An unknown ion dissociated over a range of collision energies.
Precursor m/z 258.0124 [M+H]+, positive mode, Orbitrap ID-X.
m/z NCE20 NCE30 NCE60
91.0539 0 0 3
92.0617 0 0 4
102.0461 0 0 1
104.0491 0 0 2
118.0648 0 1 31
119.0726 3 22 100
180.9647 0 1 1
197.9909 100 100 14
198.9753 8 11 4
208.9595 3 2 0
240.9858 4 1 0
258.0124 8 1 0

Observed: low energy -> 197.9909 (C8H9BrN+) base peak; high energy -> 119.0726 (C8H9N+) base peak.
Question: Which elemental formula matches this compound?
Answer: C10H12BrNO2
Question: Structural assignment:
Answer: COC(=O)C(N)Cc1ccc(Br)cc1
